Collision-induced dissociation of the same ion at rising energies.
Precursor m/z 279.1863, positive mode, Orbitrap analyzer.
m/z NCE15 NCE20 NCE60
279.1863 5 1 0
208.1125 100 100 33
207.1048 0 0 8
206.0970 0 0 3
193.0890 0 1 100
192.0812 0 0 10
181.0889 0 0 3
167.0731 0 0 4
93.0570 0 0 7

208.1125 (C15H14N+) rules the low-energy spectrum, and 193.0890 (C14H11N+) rules the high-energy one.
- Give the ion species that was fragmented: [M+H]+
- Fragment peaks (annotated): 208.1125 C15H14N+; 193.0890 C14H11N+
- Chemical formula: C19H22N2
- Structure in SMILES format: Cc1ccc(C(=CCN2CCCC2)c2ccccn2)cc1
- Chemical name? triprolidine
